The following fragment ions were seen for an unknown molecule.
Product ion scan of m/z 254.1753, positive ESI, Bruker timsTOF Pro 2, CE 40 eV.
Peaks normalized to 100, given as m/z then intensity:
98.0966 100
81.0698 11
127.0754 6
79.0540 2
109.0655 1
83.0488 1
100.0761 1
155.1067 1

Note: [M+H]+ assumed; M = 254.1753 - 1.0073 = 253.1680 Da.
Candidates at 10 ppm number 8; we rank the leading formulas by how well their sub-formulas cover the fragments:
C14H23NO3 +0.9 ppm, 100%
C12H20FN5 -8.9 ppm, 93%
C7H23N7OS -1.8 ppm, 87%
C7H20FN7O2 +7.0 ppm, 84%
C8H24N5O2P +5.0 ppm, 83%
m/z 127.0754 is explained by C14H23NO3 as C7H11O2+; no subformula of C12H20FN5 matches it.
C14H23NO3 accounts for the largest share of fragment intensity and is selected (+0.9 ppm, RDBE 4).
Working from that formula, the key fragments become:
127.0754 C7H11O2+, loss of C7H13NO
98.0966 C6H12N+, loss of C8H12O3
81.0698 C6H9+, loss of C8H15NO3
Likely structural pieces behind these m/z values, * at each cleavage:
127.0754 *OC(=O)C1(*)CCCCC1
98.0966 *NC1(*)CCCCC1
81.0698 *C1(*)CCCCC1
We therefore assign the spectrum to O=C(OCC)C1(NC(=O)C2CCC2)CCCCC1, a compound of formula C14H23NO3.
